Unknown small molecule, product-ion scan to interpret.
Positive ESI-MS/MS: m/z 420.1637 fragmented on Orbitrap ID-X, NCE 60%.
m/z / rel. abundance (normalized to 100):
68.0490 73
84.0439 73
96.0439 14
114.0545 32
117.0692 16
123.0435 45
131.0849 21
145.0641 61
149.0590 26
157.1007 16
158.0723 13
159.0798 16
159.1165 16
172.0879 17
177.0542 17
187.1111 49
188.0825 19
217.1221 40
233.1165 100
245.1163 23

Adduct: [M+H]+
Determine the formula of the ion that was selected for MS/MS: C21H26NO8+
To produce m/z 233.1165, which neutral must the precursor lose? C7H9NO5
Neutral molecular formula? C21H25NO8
From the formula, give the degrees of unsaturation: 10
Write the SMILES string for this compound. CCCCc1cc(=O)oc2c(C)c(OCC(=O)NC(CCC(=O)O)C(=O)O)ccc12
Name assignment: EiM07-16978
